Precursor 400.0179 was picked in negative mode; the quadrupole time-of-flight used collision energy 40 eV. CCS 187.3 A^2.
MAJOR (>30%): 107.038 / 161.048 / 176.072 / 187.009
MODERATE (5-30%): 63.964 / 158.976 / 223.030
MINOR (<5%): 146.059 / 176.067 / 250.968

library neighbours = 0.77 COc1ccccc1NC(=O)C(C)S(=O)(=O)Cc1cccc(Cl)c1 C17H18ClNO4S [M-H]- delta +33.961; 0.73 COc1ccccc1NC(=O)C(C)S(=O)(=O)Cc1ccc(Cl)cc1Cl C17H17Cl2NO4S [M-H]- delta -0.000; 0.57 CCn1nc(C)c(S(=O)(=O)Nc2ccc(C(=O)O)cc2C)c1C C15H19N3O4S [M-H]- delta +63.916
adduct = [M-H]-
formula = C17H17Cl2NO4S
groups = amide, sulfone, methoxy, benzene ring, aryl chloride
smiles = COc1ccccc1NC(=O)C(C)S(=O)(=O)Cc1ccc(Cl)c(Cl)c1
